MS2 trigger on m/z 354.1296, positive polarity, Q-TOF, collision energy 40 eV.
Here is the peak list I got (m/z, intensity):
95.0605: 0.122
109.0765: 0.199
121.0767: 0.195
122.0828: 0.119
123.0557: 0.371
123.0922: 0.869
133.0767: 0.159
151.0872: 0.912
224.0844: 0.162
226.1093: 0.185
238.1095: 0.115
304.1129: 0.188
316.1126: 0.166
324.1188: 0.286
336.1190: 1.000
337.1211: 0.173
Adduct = [M+H]+
Formula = C14H14F3N7O
Groups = imidazole, trifluoromethyl
Smiles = Cn1ccnc1C1OCCC1Nc1ccc2nnc(C(F)(F)F)n2n1
